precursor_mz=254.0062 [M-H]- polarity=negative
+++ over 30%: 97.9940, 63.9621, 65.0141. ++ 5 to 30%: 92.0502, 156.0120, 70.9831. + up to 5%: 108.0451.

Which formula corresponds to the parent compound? C9H9N3O2S2. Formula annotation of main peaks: 97.9940 C3H2N2S-; 92.0502 C6H6N-; 63.9621 O2S-. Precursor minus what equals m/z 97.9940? C6H6NO2S. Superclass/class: Benzenoids > Benzene and substituted derivatives > Benzenesulfonamides. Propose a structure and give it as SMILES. Nc1ccc(S(=O)(=O)Nc2nccs2)cc1. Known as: sulfathiazole. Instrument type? Orbitrap ID-X. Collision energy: NCE 60%.
